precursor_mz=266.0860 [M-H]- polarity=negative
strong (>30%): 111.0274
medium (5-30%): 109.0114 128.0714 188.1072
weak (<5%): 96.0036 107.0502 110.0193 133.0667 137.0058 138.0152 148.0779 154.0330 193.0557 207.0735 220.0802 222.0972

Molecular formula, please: C13H17NO3S. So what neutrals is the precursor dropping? CO2 (carbon dioxide) to 222.0972. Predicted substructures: carboxylic acid, amide, piperidine, thiophene. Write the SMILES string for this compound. Cc1cc(C(=O)N2CCC(C(=O)O)CC2)c(C)s1. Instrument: Bruker timsTOF Pro 2. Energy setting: 40 eV. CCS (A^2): 181.3.
